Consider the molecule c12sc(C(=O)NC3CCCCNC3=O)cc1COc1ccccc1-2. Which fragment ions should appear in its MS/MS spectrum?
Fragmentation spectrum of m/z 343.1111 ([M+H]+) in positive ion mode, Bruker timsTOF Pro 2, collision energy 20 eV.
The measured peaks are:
Dominant, above 30% of base peak: 215.017
Intermediate, 5-30%: 155.082 / 217.014 / 343.111
Minor, below 5%: 325.101
